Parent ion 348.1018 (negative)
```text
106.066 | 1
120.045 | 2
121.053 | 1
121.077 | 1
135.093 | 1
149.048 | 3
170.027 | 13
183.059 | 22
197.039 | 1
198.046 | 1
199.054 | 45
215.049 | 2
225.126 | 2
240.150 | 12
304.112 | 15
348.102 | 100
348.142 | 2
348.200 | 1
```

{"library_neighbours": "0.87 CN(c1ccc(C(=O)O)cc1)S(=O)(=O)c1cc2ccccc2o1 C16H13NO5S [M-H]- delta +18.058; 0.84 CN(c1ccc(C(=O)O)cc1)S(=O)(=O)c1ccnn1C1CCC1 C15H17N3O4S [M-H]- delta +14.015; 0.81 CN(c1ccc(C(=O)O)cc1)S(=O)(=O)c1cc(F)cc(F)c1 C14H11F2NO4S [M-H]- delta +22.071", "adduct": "[M-H]-", "neutral_mass": "349.1096", "candidate_formulas": "C16H19N3O4S (-1.6 ppm), C22H14F3N (+3.6 ppm), C10H25Cl2N5O2S (-4.4 ppm); 44 CHNOPSFCl formulas within 5 ppm", "formula": "C16H19N3O4S", "fragments": "304.112 C15H18N3O2S-; 199.054 C8H11N2O2S-; 183.059 C8H11N2OS-; 170.027 C7H8NO2S-", "neutral_losses": "CO2 (carbon dioxide) to 304.112", "smiles": "O=S(=O)(c1c2c(nn1C)CCCC2)N(C)c1ccc(C(=O)O)cc1", "instrument": "Orbitrap ID-X", "collision_energy": "NCE 20%"}
